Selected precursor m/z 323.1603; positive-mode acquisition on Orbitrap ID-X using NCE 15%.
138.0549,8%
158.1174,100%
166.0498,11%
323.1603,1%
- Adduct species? [M+H]+
- Exact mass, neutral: 322.1529
- MolecularFormula: C16H22N2O5
- Sum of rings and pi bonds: 7
- Can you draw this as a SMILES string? CC(NC(=O)c1ccco1)C(=O)N1CCCC(CCC(=O)O)C1
